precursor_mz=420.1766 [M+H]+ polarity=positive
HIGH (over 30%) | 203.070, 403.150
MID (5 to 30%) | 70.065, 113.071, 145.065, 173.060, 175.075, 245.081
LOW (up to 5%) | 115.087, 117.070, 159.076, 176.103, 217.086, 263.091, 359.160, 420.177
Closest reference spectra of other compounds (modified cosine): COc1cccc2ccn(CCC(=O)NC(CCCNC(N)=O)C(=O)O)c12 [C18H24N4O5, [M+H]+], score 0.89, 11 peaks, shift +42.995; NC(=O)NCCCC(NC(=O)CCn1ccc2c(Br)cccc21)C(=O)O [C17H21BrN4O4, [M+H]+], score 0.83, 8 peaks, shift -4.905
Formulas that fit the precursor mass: C20H25N3O7 (+0.2 ppm), C13H28ClF2N7O2S (+2.7 ppm), C21H26FN3O3S (+3.4 ppm); 69 CHNOPSFCl formulas within 5 ppm
Formula: C20H25N3O7
Top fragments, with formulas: 403.150 C20H23N2O7+; 203.070 C12H11O3+; 70.065 C4H8N+
Substance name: EiM08-08815
In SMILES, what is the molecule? COc1cc2oc(=O)cc(C)c2cc1CCC(=O)NC(CCCNC(N)=O)C(=O)O
Which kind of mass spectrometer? Orbitrap ID-X
Collision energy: NCE 15/20/60 merged
